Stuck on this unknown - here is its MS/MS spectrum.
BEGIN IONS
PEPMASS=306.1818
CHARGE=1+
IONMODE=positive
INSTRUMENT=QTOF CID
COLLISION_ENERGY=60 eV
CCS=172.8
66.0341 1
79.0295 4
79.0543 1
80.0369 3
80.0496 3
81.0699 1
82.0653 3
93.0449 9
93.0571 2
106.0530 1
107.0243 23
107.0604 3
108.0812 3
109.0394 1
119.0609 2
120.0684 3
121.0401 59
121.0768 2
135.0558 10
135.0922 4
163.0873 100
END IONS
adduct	[M+H]+
neutral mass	305.1739
precursor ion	C16H24N3O3+
fragments	163.0873 C9H11N2O+; 135.0558 C7H7N2O+; 121.0401 C6H5N2O+; 107.0243 C5H3N2O+; 93.0449 C5H5N2+
formula	C16H23N3O3
rdbe	7
groups	ester, amide, methoxy, pyrrolidine, imidazole
smiles	COC(=O)CC1CCCN1C(=O)c1cn2c(n1)CC(C)CC2
name	methyl 2-(1-{7-methyl-5H,6H,7H,8H-imidazo[1,2-a]pyridine-2-carbonyl}pyrrolidin-2-yl)acetate
